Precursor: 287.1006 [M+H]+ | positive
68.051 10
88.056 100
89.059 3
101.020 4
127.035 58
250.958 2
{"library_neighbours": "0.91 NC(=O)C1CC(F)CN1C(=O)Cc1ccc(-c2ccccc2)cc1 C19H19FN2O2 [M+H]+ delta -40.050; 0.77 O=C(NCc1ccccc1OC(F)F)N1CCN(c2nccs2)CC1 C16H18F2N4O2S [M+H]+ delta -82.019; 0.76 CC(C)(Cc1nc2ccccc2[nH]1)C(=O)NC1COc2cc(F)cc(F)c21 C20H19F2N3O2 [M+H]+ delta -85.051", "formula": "C13H13F3N2O2", "precursor_ion": "C13H14F3N2O2+", "fragments": "127.035 C7H5F2+; 88.056 C4H7FN+; 68.051 C4H6N+", "smiles": "NC(=O)C1CC(F)CN1C(=O)Cc1ccc(F)cc1F", "instrument": "Bruker timsTOF Pro 2", "collision_energy": "40 eV", "ccs": "158.6"}
